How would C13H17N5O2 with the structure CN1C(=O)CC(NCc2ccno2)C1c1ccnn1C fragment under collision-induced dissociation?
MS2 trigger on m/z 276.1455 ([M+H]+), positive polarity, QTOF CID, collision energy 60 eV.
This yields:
| m/z | norm. int. | assignment |
| ---: | ---: | ---: |
| 95.062 | 100 | C5H7N2+ |
| 82.030 | 51 | C4H4NO+ |
| 83.061 | 37 | C4H7N2+ |
| 119.061 | 23 | C7H7N2+ |
| 109.077 | 17 | C6H9N2+ |
| 134.072 | 15 | C7H8N3+ |
| 105.046 | 15 | C6H5N2+ |
| 120.056 | 13 | C6H6N3+ |
| 80.051 | 10 | C5H6N+ |
| 107.062 | 9 | C6H7N2+ |
| 93.046 | 8 | C5H5N2+ |
| 92.051 | 8 | C6H6N+ |
| 121.077 | 6 | C7H9N2+ |
| 94.066 | 6 |  |
| 94.030 | 5 | C5H4NO+ |
| 78.035 | 4 | C5H4N+ |
CCS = 159.2
